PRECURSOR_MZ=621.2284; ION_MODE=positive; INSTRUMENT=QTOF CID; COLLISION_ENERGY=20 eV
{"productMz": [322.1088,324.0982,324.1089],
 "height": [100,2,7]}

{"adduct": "[2M+Na]+", "neutral_mass": "299.1191", "formula": "C14H21NO4S"}
